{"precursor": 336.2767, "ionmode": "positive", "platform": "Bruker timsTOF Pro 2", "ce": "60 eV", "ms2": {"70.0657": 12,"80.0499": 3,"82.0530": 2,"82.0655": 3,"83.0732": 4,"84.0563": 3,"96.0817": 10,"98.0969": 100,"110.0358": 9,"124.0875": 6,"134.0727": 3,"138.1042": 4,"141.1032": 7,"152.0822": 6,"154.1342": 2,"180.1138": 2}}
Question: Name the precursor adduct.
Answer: [M+H]+
Question: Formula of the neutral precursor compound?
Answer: C18H33N5O
Question: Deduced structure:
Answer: CC(C)CCn1ncc(NC(=O)NC2CCN(C)CC2)c1C(C)C
